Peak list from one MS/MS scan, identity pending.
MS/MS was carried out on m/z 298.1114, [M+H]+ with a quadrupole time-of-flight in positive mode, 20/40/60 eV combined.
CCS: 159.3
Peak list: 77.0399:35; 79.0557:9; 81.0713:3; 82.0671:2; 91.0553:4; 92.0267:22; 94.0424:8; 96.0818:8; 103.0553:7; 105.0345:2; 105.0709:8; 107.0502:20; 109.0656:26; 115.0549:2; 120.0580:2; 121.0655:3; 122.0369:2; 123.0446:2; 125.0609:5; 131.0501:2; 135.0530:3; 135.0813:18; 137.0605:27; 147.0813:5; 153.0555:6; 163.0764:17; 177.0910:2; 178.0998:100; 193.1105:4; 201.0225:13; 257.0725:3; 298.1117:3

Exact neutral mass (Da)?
297.1035
What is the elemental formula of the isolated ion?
C14H20NO4S+
Annotate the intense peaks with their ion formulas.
137.0605 C8H9O2+, 109.0656 C7H9O+, 107.0502 C7H7O+, 92.0267 C6H4O+, 77.0399 C6H5+
Note: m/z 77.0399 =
C6H5+
Interpret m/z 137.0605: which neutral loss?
C6H11NO2S
Structurally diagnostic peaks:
77.0399 = phenyl
Neutral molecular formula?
C14H19NO4S
Sum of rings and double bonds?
6
Which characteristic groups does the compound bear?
methoxy, sulfonamide, benzene ring
Deduced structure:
C=CCN(CC=C)S(=O)(=O)c1cc(OC)ccc1OC
